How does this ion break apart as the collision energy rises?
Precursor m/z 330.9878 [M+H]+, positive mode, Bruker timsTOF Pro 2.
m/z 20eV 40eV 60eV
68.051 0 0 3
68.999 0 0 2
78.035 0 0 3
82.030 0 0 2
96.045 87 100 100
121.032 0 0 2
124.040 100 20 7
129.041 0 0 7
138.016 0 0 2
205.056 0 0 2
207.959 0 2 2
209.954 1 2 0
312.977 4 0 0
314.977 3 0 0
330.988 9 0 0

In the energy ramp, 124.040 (C6H6NO2+) starts as the base peak and 96.045 (C5H6NO+) ends as it.
1. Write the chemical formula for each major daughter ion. 124.040 C6H6NO2+, 96.045 C5H6NO+
2. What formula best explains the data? C12H9BrF2N2O2
3. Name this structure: N-(4-bromo-2,6-difluorophenyl)-2-(5-methyl-1,2-oxazol-3-yl)acetamide
4. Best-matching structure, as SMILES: Cc1cc(CC(=O)Nc2c(F)cc(Br)cc2F)no1
